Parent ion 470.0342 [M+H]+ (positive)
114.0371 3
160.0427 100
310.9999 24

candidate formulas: C24H9F2N5S2 (+0.4 ppm), C13H16Cl2F3N3O8 (+0.6 ppm), C19H17Cl2N3O5S (+0.7 ppm); 204 CHNOPSFCl formulas within 5 ppm
formula: C19H17Cl2N3O5S
fragments: 160.0427 C6H10NO2S+, 114.0371 C5H8NS+
rdbe: 12
name: dicloxacillin
smiles: Cc1onc(-c2c(Cl)cccc2Cl)c1C(=O)NC1C(=O)N2C1SC(C)(C)C2C(=O)O
instrument: Orbitrap ID-X
collision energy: NCE 15
